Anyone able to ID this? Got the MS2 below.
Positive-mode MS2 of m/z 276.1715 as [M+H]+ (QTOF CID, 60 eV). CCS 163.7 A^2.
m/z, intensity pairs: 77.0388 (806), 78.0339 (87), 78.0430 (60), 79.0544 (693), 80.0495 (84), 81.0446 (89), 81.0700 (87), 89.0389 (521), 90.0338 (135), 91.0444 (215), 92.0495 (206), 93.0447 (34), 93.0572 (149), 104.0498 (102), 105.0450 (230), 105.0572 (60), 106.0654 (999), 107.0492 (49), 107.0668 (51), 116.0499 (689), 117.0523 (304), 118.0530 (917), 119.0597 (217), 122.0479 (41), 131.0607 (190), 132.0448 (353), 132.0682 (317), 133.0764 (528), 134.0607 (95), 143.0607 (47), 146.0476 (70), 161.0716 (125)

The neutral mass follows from [M+H]+ as 276.1715 - 1.0073 = 275.1642 Da.
Formula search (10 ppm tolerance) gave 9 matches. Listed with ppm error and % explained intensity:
C8H21N9S +0.6 ppm, 39%
C12H22FN3O3 -1.1 ppm, 13%
C15H21N3O2 +3.1 ppm, 90%
C10H22ClN7 +6.2 ppm, 15%
C8H18FN9O +8.7 ppm, 60%
On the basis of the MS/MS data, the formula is C15H21N3O2 (+3.1 ppm; 7 rings and double bonds).
So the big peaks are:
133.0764 C8H9N2+, loss of C7H13NO2
132.0682 C8H8N2+, loss of C7H14NO2
132.0448 C8H6NO+, loss of C7H16N2O
118.0530 C7H6N2+, loss of C8H16NO2
105.0450 C6H5N2+, loss of C9H17NO2
79.0544 C6H7+, loss of C9H15N3O2
77.0388 C6H5+, loss of C9H17N3O2
Each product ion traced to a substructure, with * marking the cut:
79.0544 *CCC1(C*)CC1
Identified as OCCC1(CNCc2c[nH]nc2-c2ccc(C)o2)CC1 (molecular formula C15H21N3O2).
